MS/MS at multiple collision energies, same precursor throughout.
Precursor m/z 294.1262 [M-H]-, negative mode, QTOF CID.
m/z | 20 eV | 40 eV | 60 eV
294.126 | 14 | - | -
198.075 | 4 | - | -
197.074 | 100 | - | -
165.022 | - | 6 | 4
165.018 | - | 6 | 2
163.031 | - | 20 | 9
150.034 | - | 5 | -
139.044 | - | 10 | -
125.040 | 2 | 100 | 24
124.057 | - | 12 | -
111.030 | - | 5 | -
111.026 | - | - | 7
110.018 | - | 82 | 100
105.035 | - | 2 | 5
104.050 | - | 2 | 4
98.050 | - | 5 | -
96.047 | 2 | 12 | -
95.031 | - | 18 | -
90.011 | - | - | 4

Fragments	197.074 C9H10FN2O2-, 125.040 C7H6FO-, 124.057 C7H7FN-, 95.031 C6H4F-
Formula	C14H18FN3O3
Smiles	COc1cc(F)cc(CNC(=O)NC2CC(=O)N(C)C2)c1
